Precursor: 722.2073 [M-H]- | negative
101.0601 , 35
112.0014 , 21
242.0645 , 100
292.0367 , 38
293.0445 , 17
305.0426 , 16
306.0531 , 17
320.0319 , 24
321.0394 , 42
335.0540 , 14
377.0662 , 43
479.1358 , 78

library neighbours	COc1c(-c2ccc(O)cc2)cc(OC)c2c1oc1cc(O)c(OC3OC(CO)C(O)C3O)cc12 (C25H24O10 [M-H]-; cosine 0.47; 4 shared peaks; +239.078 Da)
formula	C34H36F3NO13
fragments	377.0662 C21H13O7-; 321.0394 C18H9O6-; 242.0645 C8H11F3NO4-
class	Anthracyclines
smiles	CCCCC(=O)OCC(=O)C1(O)Cc2c(O)c3c(c(O)c2C(OC2CC(NC(=O)C(F)(F)F)C(O)C(C)O2)C1)C(=O)c1c(OC)cccc1C3=O
name	Valrubicin
instrument	Orbitrap ID-X
collision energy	merged NCE 15/20/60
